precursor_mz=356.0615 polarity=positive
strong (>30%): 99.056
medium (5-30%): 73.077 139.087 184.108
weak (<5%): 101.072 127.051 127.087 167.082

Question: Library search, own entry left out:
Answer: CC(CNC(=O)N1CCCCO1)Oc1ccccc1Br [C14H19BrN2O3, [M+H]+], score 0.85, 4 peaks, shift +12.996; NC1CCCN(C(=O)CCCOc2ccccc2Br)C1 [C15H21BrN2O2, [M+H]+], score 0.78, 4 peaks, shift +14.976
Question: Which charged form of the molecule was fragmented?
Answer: [M+H]+
Question: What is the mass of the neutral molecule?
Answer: 355.0532
Question: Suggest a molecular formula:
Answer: C14H18BrN3O3
Question: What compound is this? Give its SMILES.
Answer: CC(CNC(=O)N1CCNC(=O)C1)Oc1ccccc1Br
Question: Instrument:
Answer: Bruker timsTOF Pro 2
Question: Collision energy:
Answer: 40 eV
Question: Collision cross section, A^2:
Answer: 173.7
